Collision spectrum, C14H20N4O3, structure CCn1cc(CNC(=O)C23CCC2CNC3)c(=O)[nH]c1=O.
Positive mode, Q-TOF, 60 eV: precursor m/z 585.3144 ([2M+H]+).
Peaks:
{"peak_list": [[80.050,7],[96.080,5],[124.078,4],[141.102,50],[153.066,100]]}
